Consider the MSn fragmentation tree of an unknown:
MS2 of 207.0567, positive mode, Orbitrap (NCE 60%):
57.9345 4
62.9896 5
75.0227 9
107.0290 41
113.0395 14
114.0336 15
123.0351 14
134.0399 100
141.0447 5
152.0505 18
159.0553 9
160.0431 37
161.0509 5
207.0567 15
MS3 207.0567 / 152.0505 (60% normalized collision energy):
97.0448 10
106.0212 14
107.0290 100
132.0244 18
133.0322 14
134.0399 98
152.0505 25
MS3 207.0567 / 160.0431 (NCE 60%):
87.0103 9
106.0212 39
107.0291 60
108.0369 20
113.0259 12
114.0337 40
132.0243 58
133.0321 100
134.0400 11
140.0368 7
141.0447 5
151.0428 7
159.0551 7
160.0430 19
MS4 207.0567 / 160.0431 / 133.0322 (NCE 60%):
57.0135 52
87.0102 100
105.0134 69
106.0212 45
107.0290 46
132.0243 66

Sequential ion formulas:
C10H8FN2O2+, minus C2HNO gives C8H7FNO+
C10H8FN2O2+, minus CH3O2 gives C9H5FN2+, minus CHN gives C8H4FN+
1. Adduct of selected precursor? [M+H]+
2. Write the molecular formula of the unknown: C10H7FN2O2
3. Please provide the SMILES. O=C(O)c1ccn(-c2ccc(F)cc2)n1
4. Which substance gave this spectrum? 1-(4-fluorophenyl)-1H-pyrazole-3-carboxylic acid
